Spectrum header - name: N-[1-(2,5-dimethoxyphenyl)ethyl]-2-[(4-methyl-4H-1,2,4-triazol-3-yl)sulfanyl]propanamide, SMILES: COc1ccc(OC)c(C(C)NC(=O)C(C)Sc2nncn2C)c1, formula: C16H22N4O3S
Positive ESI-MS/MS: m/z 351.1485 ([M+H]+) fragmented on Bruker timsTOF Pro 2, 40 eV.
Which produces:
150.068 100
165.092 71
105.070 17
142.044 17
170.039 14
135.081 10
135.045 9
116.028 7
CCS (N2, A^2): 186.3
